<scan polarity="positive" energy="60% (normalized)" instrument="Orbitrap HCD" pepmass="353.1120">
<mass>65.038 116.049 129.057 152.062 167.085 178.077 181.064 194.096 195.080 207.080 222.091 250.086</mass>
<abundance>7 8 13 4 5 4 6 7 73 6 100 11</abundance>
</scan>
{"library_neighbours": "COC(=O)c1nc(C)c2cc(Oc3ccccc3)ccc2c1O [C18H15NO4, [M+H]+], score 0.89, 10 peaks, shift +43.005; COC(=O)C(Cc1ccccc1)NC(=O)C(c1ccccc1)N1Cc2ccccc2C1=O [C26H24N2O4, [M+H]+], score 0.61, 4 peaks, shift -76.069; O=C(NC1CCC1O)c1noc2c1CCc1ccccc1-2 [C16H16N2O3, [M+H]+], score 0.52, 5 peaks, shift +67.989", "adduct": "[M+H]+", "candidate_formulas": "C12H21FN4O3S2 (+2.3 ppm), C19H16N2O5 (-3.4 ppm), C13H21ClF4O4 (-4.9 ppm); 53 CHNOPSFCl formulas within 5 ppm", "formula": "C19H16N2O5", "fragments": "250.086 C16H12NO2+; 222.091 C15H12NO+; 194.096 C14H12N+; 129.057 C9H7N+; 65.038 C5H5+", "smiles": "Cc1nc(C(=O)NCC(=O)O)c(O)c2ccc(Oc3ccccc3)cc12", "name": "Roxadustat"}
